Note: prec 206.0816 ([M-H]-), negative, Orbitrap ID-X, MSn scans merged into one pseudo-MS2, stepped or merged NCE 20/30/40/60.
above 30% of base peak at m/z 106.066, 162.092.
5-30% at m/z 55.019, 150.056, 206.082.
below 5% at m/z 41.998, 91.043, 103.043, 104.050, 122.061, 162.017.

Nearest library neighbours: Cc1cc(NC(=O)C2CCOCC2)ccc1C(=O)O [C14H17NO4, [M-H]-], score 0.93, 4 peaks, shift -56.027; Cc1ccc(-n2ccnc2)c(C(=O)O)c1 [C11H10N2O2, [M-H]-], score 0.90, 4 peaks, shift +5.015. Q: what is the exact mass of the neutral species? 207.0895. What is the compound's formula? C11H13NO3. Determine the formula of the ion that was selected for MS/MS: C11H12NO3-. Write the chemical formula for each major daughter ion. 162.092 C10H12NO-; 150.056 C8H8NO2-; 106.066 C7H8N-. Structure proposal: CCC(=O)Nc1ccc(C)cc1C(=O)O.
